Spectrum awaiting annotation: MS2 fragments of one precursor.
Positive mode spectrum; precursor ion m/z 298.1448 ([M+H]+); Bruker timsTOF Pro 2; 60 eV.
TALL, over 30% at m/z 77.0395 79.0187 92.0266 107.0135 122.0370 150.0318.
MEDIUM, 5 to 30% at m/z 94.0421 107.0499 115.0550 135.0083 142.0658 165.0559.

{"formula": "C18H19NO3", "smiles": "COc1ccc(OC)c(C(=O)N2CCc3ccccc3C2)c1", "name": "2-(2,5-dimethoxybenzoyl)-1,2,3,4-tetrahydroisoquinoline"}
